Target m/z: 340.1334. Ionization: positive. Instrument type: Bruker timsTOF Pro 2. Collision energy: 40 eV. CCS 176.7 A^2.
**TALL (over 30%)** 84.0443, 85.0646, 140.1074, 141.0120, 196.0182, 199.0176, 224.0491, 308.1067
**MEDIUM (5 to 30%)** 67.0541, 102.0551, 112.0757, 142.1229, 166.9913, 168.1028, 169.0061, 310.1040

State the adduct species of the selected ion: [M+H]+
Which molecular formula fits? C15H21N3O4S
Candidate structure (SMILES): COC(=O)c1c(C)nsc1NC(=O)N1CCCOC2CCCC21
